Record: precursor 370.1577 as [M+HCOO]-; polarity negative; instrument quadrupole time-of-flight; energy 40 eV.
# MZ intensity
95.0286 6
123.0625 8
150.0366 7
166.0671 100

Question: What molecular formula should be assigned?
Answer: C19H20FN3O
Question: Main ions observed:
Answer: 166.0671 C9H9FNO-; 150.0366 C8H5FNO-; 95.0286 C6H4F-
Question: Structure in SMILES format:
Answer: CCN(CC(=O)NCc1ccc(F)cc1)Cc1cccc(C#N)c1
